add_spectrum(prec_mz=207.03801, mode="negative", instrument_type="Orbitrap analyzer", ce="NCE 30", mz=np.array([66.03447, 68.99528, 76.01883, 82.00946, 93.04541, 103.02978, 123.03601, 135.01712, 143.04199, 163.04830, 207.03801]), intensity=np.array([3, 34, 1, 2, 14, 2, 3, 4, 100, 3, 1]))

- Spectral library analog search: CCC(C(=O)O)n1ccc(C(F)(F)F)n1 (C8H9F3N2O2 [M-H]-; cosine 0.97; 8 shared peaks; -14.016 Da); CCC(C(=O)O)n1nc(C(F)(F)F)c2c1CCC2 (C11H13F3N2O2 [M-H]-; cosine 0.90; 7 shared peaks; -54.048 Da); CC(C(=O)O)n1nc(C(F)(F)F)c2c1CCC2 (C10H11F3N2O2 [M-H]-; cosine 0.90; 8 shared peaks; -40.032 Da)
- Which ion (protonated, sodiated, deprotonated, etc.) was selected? [M-H]-
- Possible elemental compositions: C12H10ClF (-1.1 ppm), C10H6F2N2O (+2.2 ppm), C7H7F3N2O2 (-3.2 ppm); 4 CHNOPSFCl formulas within 5 ppm
- What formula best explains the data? C7H7F3N2O2
- From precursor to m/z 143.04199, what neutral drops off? CHFO2
- Identity: 2-[3-(trifluoromethyl)-1H-pyrazol-1-yl]propanoic acid
- Proposed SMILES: CC(C(=O)O)n1ccc(C(F)(F)F)n1
